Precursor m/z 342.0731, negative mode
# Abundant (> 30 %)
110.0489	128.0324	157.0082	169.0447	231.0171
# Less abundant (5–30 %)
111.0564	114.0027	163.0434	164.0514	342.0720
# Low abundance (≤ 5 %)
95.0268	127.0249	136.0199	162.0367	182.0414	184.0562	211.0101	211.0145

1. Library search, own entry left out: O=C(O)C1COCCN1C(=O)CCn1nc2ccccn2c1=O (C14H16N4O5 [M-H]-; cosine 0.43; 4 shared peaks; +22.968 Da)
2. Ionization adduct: [M-H]-
3. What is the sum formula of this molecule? C14H15F2N3O3S
4. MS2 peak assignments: 231.0171 C9H7F2NO2S-, 157.0082 C5H5N2O2S-, 128.0324 C6H4F2N-, 111.0564 C5H7N2O-, 110.0489 C5H6N2O-
5. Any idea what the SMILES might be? CCc1noc(CS(=O)C(C)C(=O)Nc2c(F)cccc2F)n1
6. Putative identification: N-(2,6-difluorophenyl)-2-[(3-ethyl-1,2,4-oxadiazol-5-yl)methanesulfinyl]propanamide
7. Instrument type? Bruker timsTOF Pro 2
8. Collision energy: 20 eV
9. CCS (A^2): 178.6
